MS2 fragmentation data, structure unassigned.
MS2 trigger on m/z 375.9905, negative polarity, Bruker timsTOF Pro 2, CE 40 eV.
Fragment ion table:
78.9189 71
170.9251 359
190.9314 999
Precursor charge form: [M-H]-
State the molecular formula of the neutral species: C16H10BrF2N3O
Can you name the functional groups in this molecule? amide; benzene ring; pyrazole; aryl fluoride; aryl bromide
Structure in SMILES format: O=C(Nc1ccnn1-c1ccccc1)c1c(F)cc(Br)cc1F
